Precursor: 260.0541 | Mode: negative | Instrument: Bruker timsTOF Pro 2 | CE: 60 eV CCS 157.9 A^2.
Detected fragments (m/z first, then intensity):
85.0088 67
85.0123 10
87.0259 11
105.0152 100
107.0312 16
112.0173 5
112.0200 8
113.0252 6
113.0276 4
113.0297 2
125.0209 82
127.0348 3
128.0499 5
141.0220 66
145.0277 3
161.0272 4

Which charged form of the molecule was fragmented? [M-H]-. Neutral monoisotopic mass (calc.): 261.0613. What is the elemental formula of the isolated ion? C11H9F3NO3-. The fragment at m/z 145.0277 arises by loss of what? C4H5NO3. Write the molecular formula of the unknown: C11H10F3NO3. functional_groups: carboxylic acid; amide; benzene ring; aryl fluoride. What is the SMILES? CC(NC(=O)c1cc(C(F)F)ccc1F)C(=O)O.
